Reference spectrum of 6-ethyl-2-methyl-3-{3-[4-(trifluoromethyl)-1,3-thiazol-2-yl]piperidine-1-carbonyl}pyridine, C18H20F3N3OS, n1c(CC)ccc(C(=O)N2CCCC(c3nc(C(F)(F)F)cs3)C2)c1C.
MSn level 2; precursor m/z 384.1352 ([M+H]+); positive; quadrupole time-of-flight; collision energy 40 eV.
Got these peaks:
93.071	4
120.082	30
148.076	100
150.092	8
237.067	2
384.136	6
Ion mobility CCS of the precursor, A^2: 179.5
